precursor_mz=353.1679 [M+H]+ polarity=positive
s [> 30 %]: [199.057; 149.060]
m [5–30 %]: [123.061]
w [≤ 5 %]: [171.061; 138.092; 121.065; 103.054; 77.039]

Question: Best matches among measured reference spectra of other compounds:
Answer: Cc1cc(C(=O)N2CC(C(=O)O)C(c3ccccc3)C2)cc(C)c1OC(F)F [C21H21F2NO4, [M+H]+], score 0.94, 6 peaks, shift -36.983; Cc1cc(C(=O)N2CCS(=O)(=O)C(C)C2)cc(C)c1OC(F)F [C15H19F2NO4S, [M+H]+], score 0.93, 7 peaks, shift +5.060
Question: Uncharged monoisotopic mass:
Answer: 352.1598
Question: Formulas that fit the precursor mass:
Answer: C9H24F3N6O3P (+1.9 ppm), C18H22F2N2O3 (+2.2 ppm), C17H27ClF2O3 (-3.0 ppm), C12H23F2N6O2P (+5.1 ppm), C14H29N2O4PS (+5.8 ppm); 57 CHNOPSFCl formulas within 10 ppm
Question: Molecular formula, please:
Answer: C18H22F2N2O3
Question: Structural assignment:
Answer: Cc1cc(C(=O)NC2CCC(=O)NC23CCC3)cc(C)c1OC(F)F
Question: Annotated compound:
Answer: 4-(difluoromethoxy)-3,5-dimethyl-N-{6-oxo-5-azaspiro[3.5]nonan-9-yl}benzamide
Question: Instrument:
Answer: Bruker timsTOF Pro 2
Question: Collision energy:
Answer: 40 eV
Question: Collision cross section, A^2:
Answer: 189.0
